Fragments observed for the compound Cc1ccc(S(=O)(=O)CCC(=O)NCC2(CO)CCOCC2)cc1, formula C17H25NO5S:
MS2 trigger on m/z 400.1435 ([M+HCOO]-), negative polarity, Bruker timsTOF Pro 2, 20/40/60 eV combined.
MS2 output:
| mz | Int. |
| :--- | :--- |
| 91.056 | 59 |
| 155.017 | 999 |
| 354.139 | 434 |
